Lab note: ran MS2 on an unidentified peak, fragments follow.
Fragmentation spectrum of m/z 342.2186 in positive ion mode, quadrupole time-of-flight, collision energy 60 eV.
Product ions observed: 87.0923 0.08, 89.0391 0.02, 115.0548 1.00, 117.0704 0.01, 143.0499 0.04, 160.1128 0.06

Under [M+H]+, neutral M equals 342.2186 - 1.0073 = 341.2113 Da.
Within 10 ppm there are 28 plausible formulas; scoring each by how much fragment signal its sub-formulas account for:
C17H28FN3O3 -0.4 ppm, 100%
C13H27N9S +0.9 ppm, 100%
C20H27N3O2 +2.9 ppm, 100%
C15H25F2N7 -7.7 ppm, 97%
On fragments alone C20H27N3O2 and C13H27N9S are a draw. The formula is C20H27N3O2 (+2.9 ppm, RDBE 9).
Working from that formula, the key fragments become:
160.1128 C11H14N+, loss of C9H14N2O2
143.0499 C10H7O+, loss of C10H21N3O
115.0548 C9H7+, loss of C11H21N3O2
87.0923 C4H11N2+, loss of C16H17NO2
Q: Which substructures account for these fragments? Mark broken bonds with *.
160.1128 *C1(N(C)C)CCc2ccccc21
143.0499 *C(=O)C1(*)CCc2ccccc21
115.0548 *C1(*)CCc2ccccc21
87.0923 *N1CCN(*)CC1
On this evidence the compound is 1-(4-cyclopropanecarbonylpiperazine-1-carbonyl)-N,N-dimethyl-2,3-dihydro-1H-inden-1-amine (C20H27N3O2), SMILES C1(C(=O)N2CCN(C(=O)C3CC3)CC2)(N(C)C)CCc2ccccc21.
Because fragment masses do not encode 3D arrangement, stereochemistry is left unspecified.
